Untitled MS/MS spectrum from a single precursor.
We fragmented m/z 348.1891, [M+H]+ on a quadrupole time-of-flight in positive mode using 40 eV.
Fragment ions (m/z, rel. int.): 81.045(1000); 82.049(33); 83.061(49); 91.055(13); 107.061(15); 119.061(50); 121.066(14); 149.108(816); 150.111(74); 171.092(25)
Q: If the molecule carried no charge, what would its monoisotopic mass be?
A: 347.1809
Q: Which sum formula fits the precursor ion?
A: C19H24F2N3O+
Q: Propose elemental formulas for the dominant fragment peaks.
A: 149.108 C9H13N2+; 119.061 C7H7N2+; 81.045 C4H5N2+
Q: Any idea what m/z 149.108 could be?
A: C9H13N2+
Q: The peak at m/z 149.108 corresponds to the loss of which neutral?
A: C10H11F2NO
Q: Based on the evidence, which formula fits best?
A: C19H23F2N3O
Q: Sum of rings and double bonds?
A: 9
Q: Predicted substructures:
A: alcohol, tertiary amine, benzene ring, pyrrolidine, pyrazole, aryl fluoride
Q: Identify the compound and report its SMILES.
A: OC1CC(c2cc(F)ccc2F)N(Cc2ccn(C3CCCC3)n2)C1
